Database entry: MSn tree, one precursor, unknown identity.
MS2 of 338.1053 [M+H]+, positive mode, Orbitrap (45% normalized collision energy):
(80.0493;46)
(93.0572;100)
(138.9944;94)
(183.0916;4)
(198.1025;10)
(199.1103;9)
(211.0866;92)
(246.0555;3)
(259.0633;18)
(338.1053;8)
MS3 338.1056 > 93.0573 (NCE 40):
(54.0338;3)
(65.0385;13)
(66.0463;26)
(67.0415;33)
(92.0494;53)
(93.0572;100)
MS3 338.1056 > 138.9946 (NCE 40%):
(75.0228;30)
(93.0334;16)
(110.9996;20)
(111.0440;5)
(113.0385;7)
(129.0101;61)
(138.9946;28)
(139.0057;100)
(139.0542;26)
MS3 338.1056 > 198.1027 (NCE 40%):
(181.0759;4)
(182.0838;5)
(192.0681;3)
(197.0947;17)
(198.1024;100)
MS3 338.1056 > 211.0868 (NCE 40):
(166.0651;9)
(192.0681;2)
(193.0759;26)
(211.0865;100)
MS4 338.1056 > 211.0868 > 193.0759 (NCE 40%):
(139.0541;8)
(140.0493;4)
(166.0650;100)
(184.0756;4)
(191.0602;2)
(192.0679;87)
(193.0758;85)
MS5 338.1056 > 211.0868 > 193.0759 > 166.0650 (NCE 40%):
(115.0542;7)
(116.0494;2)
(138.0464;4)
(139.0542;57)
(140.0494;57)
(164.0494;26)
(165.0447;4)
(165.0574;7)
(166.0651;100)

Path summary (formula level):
C19H17ClN3O+ -(C13H10ClN2O)-> C6H7N+
C19H17ClN3O+ -(C12H13N3)-> C7H4ClO+
C19H17ClN3O+ -(C7H5ClO)-> C12H12N3+
C19H17ClN3O+ -(C6H6ClN)-> C13H11N2O+ -(H2O)-> C13H9N2+ -(CHN)-> C12H8N+
Q: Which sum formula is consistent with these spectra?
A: C19H16ClN3O
Q: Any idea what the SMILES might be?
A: O=C(Nc1cccc(NCc2ccncc2)c1)c1ccccc1Cl
